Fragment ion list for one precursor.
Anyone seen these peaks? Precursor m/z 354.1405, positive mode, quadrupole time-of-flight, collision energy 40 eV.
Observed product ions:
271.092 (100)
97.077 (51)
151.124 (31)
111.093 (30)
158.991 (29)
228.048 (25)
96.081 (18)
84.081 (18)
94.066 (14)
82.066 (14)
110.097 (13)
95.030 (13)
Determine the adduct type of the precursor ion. [M+H]+
Chemical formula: C15H20FN5O2S
Detected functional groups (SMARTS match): tertiary amine, sulfonamide, benzene ring, piperidine, aryl fluoride
Proposed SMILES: n1nn(C)cc1CN1CCC(NS(=O)(=O)c2ccc(F)cc2)CC1
Which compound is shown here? 4-fluoro-N-{1-[(1-methyl-1H-1,2,3-triazol-4-yl)methyl]piperidin-4-yl}benzene-1-sulfonamide
